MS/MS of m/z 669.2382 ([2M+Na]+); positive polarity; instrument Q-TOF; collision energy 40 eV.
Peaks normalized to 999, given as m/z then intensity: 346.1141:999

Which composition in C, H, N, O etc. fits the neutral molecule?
C16H16F3N3O
Write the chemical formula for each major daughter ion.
346.1141 C16H16F3N3NaO+
